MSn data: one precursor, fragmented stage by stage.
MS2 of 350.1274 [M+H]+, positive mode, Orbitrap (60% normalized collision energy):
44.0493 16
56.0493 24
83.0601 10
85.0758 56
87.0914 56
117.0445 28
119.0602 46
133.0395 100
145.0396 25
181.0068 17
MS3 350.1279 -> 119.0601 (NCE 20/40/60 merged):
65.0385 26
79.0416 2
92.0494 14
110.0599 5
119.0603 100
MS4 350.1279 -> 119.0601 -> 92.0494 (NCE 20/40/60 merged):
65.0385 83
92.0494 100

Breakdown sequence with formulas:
C15H20N5O3S+ -(C8H13N3O3S)-> C7H7N2+ -(CHN)-> C6H6N+
Q: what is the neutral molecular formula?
C15H19N5O3S
What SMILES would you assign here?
C=CCNC(=O)N1CCN(S(=O)(=O)c2c[nH]c3ncccc23)CC1
